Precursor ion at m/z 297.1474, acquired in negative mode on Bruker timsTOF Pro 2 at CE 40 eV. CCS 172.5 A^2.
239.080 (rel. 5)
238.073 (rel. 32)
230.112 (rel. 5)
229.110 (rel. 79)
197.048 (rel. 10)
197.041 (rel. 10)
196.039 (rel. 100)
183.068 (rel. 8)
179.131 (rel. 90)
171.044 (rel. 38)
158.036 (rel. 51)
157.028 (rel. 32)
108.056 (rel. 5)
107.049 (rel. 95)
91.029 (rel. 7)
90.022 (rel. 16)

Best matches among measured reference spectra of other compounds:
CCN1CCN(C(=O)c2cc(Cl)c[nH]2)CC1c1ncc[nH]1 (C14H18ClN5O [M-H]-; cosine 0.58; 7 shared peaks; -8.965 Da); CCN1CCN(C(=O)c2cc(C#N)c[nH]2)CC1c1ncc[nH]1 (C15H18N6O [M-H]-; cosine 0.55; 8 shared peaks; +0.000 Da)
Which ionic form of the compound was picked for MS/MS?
[M-H]-
What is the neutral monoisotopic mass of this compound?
298.1542
So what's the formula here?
C15H18N6O
Give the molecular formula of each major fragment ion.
238.073 C12H8N5O-; 229.110 C12H13N4O-; 179.131 C9H15N4-; 158.036 C8H4N3O-; 90.022 C5H2N2-
Substructure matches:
amide; tertiary amine; nitrile; piperazine; imidazole
Annotation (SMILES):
O=C(c1c[nH]c(C#N)c1)N1CCN(CC)C(c2ncc[nH]2)C1
